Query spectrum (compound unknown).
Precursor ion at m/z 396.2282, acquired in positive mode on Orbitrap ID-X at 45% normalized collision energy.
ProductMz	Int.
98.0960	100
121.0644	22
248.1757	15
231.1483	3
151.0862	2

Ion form [M+H]+; neutral M computed as 396.2282 - 1.0073 = 395.2209.
How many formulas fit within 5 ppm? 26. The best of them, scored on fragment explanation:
C23H29N3O3 +0.1 ppm, 100%
C13H27F2N9O3 +1.1 ppm, 100%
C16H29N9OS -1.7 ppm, 100%
C18H30ClN7O +2.2 ppm, 100%
C17H30N7O2P +2.7 ppm, 100%
Tied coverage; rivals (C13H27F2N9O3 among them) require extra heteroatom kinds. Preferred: C23H29N3O3, +0.1 ppm, RDBE 11.
Consistent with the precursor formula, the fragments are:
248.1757 C14H22N3O+, loss of C9H8O2
121.0644 C8H9O+, loss of C15H21N3O2
98.0960 C6H12N+, loss of C17H18N2O3
Annotated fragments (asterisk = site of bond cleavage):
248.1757 *N1CCC(Cn2nc3c(cc2=O)CCCC3)CC1
121.0644 *Cc1ccccc1OC
98.0960 *CC1CCN(*)CC1
Formula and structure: C23H29N3O3; COc1ccccc1CC(=O)N1CCC(Cn2nc3c(cc2=O)CCCC3)CC1
